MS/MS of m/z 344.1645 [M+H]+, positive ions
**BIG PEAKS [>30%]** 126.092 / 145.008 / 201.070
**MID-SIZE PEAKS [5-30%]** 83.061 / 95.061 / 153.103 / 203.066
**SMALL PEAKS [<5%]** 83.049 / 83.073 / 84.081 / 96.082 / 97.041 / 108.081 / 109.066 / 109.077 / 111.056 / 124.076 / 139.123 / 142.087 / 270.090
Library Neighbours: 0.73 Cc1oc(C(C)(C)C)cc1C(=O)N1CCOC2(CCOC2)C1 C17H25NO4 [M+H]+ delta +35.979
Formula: C15H25N3O4S
Precursor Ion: C15H26N3O4S+
Groups: carboxylic acid, sulfonamide, piperidine, pyrazole
Smiles: CCCCn1cc(S(=O)(=O)N2CCCC(CC(=O)O)C2)c(C)n1
Instrument: Bruker timsTOF Pro 2
Collision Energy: 40 eV
Ccs: 178.6
